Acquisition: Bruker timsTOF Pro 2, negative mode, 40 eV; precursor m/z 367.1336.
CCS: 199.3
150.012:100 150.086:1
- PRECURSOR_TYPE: [M-H]-
- Monoisotopic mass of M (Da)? 368.1404
- What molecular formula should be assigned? C20H21ClN4O
- MS2 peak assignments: 150.012 C8H5ClN-
- Propose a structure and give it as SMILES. O=C(NC1CCN(Cc2ccccn2)CC1)c1[nH]c2ccccc2c1Cl
- Annotated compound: 3-chloro-N-{1-[(pyridin-2-yl)methyl]piperidin-4-yl}-1H-indole-2-carboxamide
